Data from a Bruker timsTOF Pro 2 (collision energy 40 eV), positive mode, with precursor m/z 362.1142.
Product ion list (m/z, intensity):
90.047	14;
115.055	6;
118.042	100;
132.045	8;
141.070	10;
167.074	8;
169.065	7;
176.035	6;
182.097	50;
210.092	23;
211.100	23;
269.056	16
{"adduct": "[M+H]+", "formula": "C20H15N3O4", "smiles": "O=C(Nc1ccccc1)c1ccc(Cn2nc(-c3ccco3)oc2=O)cc1", "name": "4-{[5-(furan-2-yl)-2-oxo-2,3-dihydro-1,3,4-oxadiazol-3-yl]methyl}-N-phenylbenzamide"}
